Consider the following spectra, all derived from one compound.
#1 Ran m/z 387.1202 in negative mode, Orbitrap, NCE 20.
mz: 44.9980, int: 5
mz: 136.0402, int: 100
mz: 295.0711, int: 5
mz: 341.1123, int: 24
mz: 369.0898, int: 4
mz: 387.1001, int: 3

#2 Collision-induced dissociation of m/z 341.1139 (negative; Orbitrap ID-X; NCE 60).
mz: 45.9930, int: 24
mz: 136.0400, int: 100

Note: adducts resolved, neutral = 342.1220 from 387.1202 as [M+HCOO]-, 342.1212 from 341.1139 as [M-H]-.
FORMULA: C18H18N2O5
FRAGMENTS: from the [M+HCOO]- precursor, 295.0711 C16H11N2O4-, 136.0402 C7H6NO2-, 44.9980 CHO2-
SMILES: CCOC(=O)C(Cc1ccc([N+](=O)[O-])cc1)NC(=O)c1ccccc1
